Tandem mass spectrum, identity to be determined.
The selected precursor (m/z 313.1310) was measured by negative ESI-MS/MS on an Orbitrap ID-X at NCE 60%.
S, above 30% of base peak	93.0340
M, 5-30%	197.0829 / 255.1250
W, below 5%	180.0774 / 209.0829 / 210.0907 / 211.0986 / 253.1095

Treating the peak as [M-H]- leaves a neutral of 313.1310 + 1.0073 = 314.1383 Da.
Got 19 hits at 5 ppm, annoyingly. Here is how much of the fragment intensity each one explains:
C16H18N4O3 +1.2 ppm, 100%
C12H22F3N2O2P +3.7 ppm, 90%
C11H19ClN8O +4.0 ppm, 90%
C10H19N8O2P +4.5 ppm, 100%
Tied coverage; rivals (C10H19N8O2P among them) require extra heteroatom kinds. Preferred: C16H18N4O3, +1.2 ppm, RDBE 10.
Interpretation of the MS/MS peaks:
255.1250 C14H15N4O-, loss of C2H2O2
210.0907 C12H10N4-, loss of C4H7O3
197.0829 C11H9N4-, loss of C5H8O3
93.0340 C6H5O-, loss of C10H12N4O2
Assign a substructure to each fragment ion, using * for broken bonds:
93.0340 *Oc1ccccc1
Identified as N-[2-(MORPHOLIN-4-YL)PYRIMIDIN-5-YL]-2-PHENOXYACETAMIDE (C16H18N4O3); SMILES: O=C(COc1ccccc1)Nc1cnc(N2CCOCC2)nc1
